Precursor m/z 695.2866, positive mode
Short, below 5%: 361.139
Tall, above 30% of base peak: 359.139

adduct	[2M+Na]+
neutral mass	336.1485
formula	C17H21FN2O4
precursor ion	C34H42F2N4NaO8+
rdbe	8
instrument	Bruker timsTOF Pro 2
collision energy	40 eV
ccs	243.5
